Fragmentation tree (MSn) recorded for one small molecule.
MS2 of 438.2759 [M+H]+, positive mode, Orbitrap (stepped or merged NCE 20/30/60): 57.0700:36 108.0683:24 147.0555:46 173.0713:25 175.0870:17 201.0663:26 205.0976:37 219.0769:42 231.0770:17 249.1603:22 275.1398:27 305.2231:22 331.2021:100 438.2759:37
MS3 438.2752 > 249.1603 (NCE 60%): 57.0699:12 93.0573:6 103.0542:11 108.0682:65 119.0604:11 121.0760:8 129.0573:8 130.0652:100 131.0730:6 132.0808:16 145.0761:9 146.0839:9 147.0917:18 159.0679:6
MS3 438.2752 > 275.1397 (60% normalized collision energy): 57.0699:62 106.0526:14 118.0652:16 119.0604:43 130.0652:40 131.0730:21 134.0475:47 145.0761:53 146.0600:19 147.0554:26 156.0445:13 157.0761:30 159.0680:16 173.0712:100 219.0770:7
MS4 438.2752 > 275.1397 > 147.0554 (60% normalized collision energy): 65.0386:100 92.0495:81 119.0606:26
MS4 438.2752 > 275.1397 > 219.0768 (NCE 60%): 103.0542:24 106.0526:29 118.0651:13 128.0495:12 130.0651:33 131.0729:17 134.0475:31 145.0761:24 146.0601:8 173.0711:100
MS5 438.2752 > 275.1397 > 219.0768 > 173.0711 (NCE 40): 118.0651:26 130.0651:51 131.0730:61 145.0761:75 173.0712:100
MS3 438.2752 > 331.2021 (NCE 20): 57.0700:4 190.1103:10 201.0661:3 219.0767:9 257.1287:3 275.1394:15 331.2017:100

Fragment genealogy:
C26H36N3O3+ -(C12H15NO)-> C14H21N2O2+
C26H36N3O3+ -(C11H17N)-> C15H19N2O3+ -(C7H12O2)-> C8H7N2O+
C26H36N3O3+ -(C11H17N)-> C15H19N2O3+ -(C4H8)-> C11H11N2O3+ -(CH2O2)-> C10H9N2O+
C26H36N3O3+ -(C7H9N)-> C19H27N2O3+
1. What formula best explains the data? C26H35N3O3
2. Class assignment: Benzene and substituted derivatives / N-phenylureas
3. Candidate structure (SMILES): Cc1ccc(NC(=O)Nc2cc(C3CC3C(=O)O)ccc2N(CC(C)C)CC(C)C)cc1
4. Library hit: IDO-IN-4
